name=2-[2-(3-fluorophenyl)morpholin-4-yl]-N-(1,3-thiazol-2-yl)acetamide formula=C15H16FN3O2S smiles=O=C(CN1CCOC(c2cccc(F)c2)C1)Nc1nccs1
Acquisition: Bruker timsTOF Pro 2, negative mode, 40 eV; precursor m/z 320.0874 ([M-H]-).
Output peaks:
        MZ     height
=====================
   262.099        100
    99.003         49
   137.041         10
    97.994          6
   138.068          6
   320.087          5
